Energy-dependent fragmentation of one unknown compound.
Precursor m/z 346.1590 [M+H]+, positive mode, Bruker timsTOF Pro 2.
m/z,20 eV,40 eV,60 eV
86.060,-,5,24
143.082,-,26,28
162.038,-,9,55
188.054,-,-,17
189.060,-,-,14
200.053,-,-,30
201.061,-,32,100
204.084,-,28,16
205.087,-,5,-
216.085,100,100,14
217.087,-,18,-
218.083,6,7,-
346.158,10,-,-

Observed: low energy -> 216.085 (C13H14NS+) base peak; high energy -> 201.061 (C12H11NS+) base peak.
FRAGMENTS: 216.085 C13H14NS+, 204.084 C12H14NS+, 201.061 C12H11NS+, 200.053 C12H10NS+, 189.060 C11H11NS+, 188.054 C11H10NS+, 162.038 C9H8NS+, 143.082 C6H11N2O2+
FORMULA: C18H23N3O2S
SMILES: CC(C)c1ccc(-c2ncc(CN3CCOC(C(N)=O)C3)s2)cc1
NAME: 4-({2-[4-(propan-2-yl)phenyl]-1,3-thiazol-5-yl}methyl)morpholine-2-carboxamide
